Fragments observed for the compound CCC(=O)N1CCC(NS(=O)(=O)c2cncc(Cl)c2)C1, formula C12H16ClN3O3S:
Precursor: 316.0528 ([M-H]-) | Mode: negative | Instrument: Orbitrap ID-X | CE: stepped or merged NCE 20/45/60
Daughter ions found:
<mzs>63.962 64.970 86.061 111.996 127.006 139.087 168.033 175.957 190.968 196.064 260.026 316.053</mzs>
<intensities>9 11 7 7 14 6 4 7 13 6 5 100</intensities>
<annotation>"O2S-" "HO2S-" "C4H8NO-" "C5H3ClN-" "" "C7H11N2O-" "" "C5H3ClNO2S-" "C5H4ClN2O2S-" "" "C9H11ClN3O2S-" "C12H15ClN3O3S-"</annotation>
